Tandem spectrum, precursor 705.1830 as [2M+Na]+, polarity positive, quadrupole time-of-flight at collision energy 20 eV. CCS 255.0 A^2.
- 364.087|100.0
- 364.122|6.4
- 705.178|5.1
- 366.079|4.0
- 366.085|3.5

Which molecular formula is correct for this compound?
C15H20ClN3O2S
